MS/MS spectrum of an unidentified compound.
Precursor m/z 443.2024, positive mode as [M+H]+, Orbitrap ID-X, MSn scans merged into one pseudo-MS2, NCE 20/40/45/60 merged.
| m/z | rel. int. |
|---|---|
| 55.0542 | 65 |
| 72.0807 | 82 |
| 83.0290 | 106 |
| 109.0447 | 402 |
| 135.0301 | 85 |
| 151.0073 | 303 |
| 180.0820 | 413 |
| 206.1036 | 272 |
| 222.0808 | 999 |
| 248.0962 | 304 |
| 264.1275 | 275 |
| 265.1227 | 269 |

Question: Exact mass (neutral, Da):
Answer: 442.1951
Question: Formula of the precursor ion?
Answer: C22H28FN6OS+
Question: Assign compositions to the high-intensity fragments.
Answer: 264.1275 C12H18N5S+; 248.0962 C11H14N5S+; 222.0808 C9H12N5S+; 180.0820 C10H11FNO+; 109.0447 C7H6F+
Question: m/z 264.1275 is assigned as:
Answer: C12H18N5S+
Question: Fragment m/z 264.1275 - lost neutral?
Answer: C10H10FNO
Question: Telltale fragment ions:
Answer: 109.0447 = fluorobenzyl
Question: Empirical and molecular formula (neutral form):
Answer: C22H27FN6OS
Question: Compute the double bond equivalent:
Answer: 12
Question: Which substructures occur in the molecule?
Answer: amide, thioether, benzene ring, pyrrolidine, pyrazole, pyrimidine, aryl fluoride
Question: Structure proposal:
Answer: CC(C)Sc1nc(N2CCCC2)c2cnn(CCNC(=O)Cc3ccc(F)cc3)c2n1
